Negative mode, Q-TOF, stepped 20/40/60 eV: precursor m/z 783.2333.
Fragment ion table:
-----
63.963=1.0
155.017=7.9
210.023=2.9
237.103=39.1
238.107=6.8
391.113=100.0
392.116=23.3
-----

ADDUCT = [2M-H]-
NEUTRAL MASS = 392.1195
FORMULA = C22H20N2O3S
SMILES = O=C(CNS(=O)(=O)Cc1ccccc1)Nc1ccc2c(c1)Cc1ccccc1-2
